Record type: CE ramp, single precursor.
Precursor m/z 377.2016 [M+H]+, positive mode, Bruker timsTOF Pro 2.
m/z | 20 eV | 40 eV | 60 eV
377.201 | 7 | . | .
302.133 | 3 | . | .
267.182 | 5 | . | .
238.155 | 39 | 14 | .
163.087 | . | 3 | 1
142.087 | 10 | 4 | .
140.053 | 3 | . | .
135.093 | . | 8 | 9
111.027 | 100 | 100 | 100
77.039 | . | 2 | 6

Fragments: 238.155 C12H20N3O2+, 142.087 C7H12NO2+, 111.027 C6H7S+
Formula: C19H28N4O2S
Smiles: COCCN1C(=O)CC(CNCc2sccc2C)C1c1cnn(C)c1C
